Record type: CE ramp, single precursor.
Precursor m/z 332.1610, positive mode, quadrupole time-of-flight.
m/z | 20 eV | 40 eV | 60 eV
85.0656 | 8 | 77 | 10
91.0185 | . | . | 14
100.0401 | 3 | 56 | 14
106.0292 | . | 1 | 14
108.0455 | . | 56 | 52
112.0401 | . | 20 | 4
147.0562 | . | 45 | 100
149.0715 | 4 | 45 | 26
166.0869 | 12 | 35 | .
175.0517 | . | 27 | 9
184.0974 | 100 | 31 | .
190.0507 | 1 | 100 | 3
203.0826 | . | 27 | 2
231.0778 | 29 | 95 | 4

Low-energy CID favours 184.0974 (C9H14NO3+), whereas high-energy CID favours 147.0562 (C8H7N2O+).
Identify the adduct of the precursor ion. [M+H]+
Base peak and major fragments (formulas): 231.0778 C12H11N2O3+; 203.0826 C11H11N2O2+; 184.0974 C9H14NO3+; 175.0517 C9H7N2O2+; 166.0869 C9H12NO2+; 149.0715 C8H9N2O+; 147.0562 C8H7N2O+; 112.0401 C5H6NO2+
What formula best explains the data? C17H21N3O4
Translate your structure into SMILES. Cc1nc2cc(NC(=O)CCC(=O)NCC3CCCO3)ccc2o1
Annotated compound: N-(2-methyl-1,3-benzoxazol-5-yl)-N'-[(oxolan-2-yl)methyl]butanediamide
